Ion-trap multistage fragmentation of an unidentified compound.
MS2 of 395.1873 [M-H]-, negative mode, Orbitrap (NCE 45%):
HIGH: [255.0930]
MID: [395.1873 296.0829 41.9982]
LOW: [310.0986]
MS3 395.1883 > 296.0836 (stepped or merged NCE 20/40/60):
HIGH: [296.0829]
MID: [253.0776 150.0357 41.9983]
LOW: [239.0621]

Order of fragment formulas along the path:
C22H24FN4O2- -(C6H13N)-> C16H11FN3O2-
formula: C22H25FN4O2
name: Toceranib
smiles: Cc1[nH]c(C=C2C(=O)Nc3ccc(F)cc32)c(C)c1C(=O)NCCN1CCCC1
